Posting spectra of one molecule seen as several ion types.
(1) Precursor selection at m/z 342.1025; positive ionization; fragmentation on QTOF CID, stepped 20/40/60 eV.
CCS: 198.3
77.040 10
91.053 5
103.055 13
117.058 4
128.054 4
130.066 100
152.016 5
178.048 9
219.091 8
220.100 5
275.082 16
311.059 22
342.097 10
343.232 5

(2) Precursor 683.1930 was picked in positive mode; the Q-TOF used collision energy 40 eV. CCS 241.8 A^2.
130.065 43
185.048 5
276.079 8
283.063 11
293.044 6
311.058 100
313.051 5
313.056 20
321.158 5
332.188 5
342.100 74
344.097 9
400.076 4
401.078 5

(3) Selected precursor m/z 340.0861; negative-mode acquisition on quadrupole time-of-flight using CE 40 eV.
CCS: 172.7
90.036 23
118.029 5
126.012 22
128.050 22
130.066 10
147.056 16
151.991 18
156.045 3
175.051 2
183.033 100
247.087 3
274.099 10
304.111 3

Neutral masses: 341.0952 from 342.1025 as [M+H]+, 341.0929 from 683.1930 as [2M+H]+, 341.0934 from 340.0861 as [M-H]-.
1. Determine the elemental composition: C18H16ClN3O2
2. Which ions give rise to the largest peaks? from the [M-H]- precursor, 183.033 C8H8ClN2O-; 151.991 C7H3ClNO-; 128.050 C9H6N-; 126.012 C6H5ClN-; 90.036 C6H4N-
3. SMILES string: c1cccc2[nH]cc(CC(=O)Nc3cc(C(=O)NC)ccc3Cl)c12
